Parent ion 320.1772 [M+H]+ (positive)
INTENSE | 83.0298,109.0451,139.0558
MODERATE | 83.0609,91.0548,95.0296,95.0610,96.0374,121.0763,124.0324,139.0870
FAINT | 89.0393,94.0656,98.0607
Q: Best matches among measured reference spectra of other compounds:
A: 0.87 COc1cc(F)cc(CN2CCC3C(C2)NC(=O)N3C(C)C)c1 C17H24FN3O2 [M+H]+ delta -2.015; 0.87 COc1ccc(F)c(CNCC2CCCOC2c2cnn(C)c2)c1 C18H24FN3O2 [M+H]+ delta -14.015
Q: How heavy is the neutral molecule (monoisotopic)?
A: 319.1696
Q: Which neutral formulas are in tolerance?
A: C17H22FN3O2 (+1.0 ppm), C12H25F4N3S (-1.9 ppm), C14H23F2N3O3 (-2.6 ppm), C15H21F4N3 (+8.7 ppm), C13H18FN9 (+9.4 ppm); 21 CHNOPSFCl formulas within 10 ppm
Q: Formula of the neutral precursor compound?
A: C17H22FN3O2
Q: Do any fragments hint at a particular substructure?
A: 109.0451 = fluorobenzyl
Q: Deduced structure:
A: COc1cc(F)cc(CN2CCOC(Cn3cc(C)cn3)C2)c1
Q: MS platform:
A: Bruker timsTOF Pro 2
Q: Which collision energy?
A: 60 eV
Q: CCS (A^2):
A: 172.5
